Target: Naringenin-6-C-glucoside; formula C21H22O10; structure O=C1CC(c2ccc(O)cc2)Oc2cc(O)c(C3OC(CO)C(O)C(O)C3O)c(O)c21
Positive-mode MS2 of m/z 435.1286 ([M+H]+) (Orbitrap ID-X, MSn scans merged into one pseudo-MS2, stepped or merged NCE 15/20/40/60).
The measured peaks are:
165.018 (rel. int. 1.000) C8H5O4+
195.029 (rel. int. 0.808) C9H7O5+
339.087 (rel. int. 0.690) C19H15O6+
315.088 (rel. int. 0.642) C17H15O6+
285.077 (rel. int. 0.582) C16H13O5+
219.029 (rel. int. 0.578) C11H7O5+
399.109 (rel. int. 0.375) C21H19O8+
191.034 (rel. int. 0.368) C10H7O4+
231.029 (rel. int. 0.314) C12H7O5+
183.029 (rel. int. 0.308) C8H7O5+
351.087 (rel. int. 0.300) C20H15O6+
297.076 (rel. int. 0.291) C17H13O5+
